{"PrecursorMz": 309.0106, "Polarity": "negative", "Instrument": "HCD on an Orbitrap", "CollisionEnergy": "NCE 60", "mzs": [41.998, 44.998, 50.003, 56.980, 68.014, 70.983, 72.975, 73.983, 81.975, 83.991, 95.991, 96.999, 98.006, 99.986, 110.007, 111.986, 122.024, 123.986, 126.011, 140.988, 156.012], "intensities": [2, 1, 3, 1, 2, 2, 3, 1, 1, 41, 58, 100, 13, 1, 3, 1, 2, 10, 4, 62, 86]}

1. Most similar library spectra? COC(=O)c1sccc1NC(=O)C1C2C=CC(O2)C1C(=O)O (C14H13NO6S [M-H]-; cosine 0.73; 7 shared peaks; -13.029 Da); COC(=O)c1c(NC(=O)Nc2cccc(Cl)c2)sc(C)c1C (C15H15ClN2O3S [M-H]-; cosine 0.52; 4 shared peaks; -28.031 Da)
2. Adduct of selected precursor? [M-H]-
3. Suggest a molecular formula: C13H11ClN2O3S
4. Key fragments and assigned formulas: 156.012 C6H6NO2S-; 123.986 C5H2NOS-; 98.006 C4H4NS-; 96.999 C4H3NS-; 95.991 C4H2NS-
5. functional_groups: ester; methoxy; urea; benzene ring; thiophene; aryl chloride
6. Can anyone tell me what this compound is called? methyl 3-{[(4-chloroanilino)carbonyl]amino}-2-thiophenecarboxylate
7. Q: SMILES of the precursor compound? COC(=O)c1sccc1NC(=O)Nc1ccc(Cl)cc1
